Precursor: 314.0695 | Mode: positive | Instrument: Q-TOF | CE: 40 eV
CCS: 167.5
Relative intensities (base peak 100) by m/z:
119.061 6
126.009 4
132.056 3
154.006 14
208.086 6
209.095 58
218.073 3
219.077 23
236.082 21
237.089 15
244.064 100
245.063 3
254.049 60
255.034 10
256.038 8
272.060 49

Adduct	[M+H]+
Formula	C16H12ClN3O2
Smiles	CC(=O)Nc1cc(Cl)ccc1-c1nc2ccccc2nc1O
Name	N-[5-chloro-2-(3-hydroxyquinoxalin-2-yl)phenyl]acetamide
